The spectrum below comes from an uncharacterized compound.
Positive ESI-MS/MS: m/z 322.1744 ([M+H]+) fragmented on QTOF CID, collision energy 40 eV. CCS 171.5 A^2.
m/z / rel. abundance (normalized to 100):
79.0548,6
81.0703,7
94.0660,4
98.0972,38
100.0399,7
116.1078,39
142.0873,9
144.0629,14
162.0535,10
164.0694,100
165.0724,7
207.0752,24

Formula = C14H22F3N3O2
Groups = alcohol; secondary amine; urea; piperidine; pyrrolidine; trifluoromethyl
Smiles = CC(C)C1(O)CN(C(=O)NCC23CNCC2(C(F)(F)F)C3)C1
